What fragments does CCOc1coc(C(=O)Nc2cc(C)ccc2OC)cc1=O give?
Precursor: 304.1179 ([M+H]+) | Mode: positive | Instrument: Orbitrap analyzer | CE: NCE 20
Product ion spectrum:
137.0833 3
258.0759 5
276.0866 21
286.1073 2
304.1177 100
